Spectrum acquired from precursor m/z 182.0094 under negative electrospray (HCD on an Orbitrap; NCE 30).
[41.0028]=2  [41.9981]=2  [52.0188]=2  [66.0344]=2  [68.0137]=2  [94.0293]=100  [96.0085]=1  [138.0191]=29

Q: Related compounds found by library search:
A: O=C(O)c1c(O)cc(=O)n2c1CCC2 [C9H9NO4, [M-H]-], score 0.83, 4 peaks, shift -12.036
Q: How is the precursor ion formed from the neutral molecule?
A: [M-H]-
Q: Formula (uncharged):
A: C7H5NO5
Q: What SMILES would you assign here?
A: C(=O)(O)c1cc(=O)cc(C(=O)O)[nH]1
Q: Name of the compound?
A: Chelidamic acid
